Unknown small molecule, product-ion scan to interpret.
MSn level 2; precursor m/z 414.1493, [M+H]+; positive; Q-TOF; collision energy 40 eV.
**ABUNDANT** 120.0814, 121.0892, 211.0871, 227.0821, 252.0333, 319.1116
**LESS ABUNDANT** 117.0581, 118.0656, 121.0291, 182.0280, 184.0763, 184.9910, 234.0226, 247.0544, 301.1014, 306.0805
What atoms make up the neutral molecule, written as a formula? C21H23N3O4S. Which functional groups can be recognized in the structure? amide, alcohol, sulfonamide, benzene ring, pyridine, pyrrolidine. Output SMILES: CN(C(=O)c1cccc(S(=O)(=O)N2CC3CC4CC3C2C4O)c1)c1ccccn1.
